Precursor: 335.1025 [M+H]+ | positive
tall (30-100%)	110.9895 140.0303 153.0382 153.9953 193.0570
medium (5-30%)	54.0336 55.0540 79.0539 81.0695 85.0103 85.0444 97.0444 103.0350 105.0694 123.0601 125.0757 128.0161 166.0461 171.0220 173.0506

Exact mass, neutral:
334.0963
Formulas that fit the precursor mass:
C15H18F3O3P (+2.0 ppm), C14H17F3N2O2S (-3.2 ppm), C13H23N2O2PS2 (+4.1 ppm), C15H21F2O2PS (-4.7 ppm); 45 CHNOPSFCl formulas within 5 ppm
Elemental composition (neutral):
C14H17F3N2O2S
Can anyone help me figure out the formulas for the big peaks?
153.9953 C6H4NO2S+, 125.0757 C8H10F+, 110.9895 C5H3OS+
What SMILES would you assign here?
FC(F)(F)C1CCC(CNC(=O)c2ccc(C(N)=O)s2)CC1
Instrument:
Orbitrap ID-X
Collision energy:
NCE 60%
